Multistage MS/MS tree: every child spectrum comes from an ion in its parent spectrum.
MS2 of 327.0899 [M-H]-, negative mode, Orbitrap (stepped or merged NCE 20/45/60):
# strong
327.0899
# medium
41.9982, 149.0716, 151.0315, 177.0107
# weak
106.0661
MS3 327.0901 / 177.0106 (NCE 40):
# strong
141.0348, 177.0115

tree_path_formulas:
C18H16ClN2O2-, minus C8H10N2O gives C10H6ClO-
Question: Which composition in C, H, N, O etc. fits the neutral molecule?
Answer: C18H17ClN2O2
Question: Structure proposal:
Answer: Cc1ccc(NC(=O)C2CC2c2ccc(Cl)cc2)cc1C(N)=O
